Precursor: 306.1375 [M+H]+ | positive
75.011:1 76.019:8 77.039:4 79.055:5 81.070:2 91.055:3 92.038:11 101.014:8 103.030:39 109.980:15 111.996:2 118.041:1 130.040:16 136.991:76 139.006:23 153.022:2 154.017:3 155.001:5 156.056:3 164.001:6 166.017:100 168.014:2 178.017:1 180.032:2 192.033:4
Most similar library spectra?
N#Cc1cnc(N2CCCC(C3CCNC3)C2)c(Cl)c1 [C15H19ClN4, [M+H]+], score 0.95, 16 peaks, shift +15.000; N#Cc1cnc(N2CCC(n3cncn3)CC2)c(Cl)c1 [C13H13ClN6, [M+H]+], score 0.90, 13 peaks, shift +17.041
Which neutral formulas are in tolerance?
C12H21FN3O3P (-0.8 ppm), C16H20ClN3O (+2.4 ppm), C14H16FN5O2 (+4.7 ppm), C17H15N5O (+8.4 ppm); 30 CHNOPSFCl formulas within 10 ppm
Provide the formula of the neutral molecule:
C16H20ClN3O
Suggested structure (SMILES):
N#Cc1cnc(N2CCC(C3CCCOC3)CC2)c(Cl)c1
Identified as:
5-chloro-6-[4-(oxan-3-yl)piperidin-1-yl]pyridine-3-carbonitrile
Instrument:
Bruker timsTOF Pro 2
Energy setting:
60 eV
CCS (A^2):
176.2
